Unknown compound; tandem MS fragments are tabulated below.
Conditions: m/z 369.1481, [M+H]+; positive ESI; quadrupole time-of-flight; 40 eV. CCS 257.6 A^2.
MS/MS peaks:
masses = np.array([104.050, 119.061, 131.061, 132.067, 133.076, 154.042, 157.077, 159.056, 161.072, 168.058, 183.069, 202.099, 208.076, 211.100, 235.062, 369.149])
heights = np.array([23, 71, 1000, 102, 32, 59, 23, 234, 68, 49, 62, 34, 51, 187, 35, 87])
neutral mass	368.1404
precursor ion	C20H22ClN4O+
fragments	211.100 C11H16ClN2+; 183.069 C9H12ClN2+; 159.056 C9H7N2O+; 131.061 C8H7N2+; 119.061 C7H7N2+
formula	C20H21ClN4O
rdbe	12
groups	amide; aniline nitrogen; benzene ring; pyridine; aryl chloride
smiles	O=C(Cc1c[nH]c2ncccc12)N1CCCN(c2ccccc2Cl)CC1
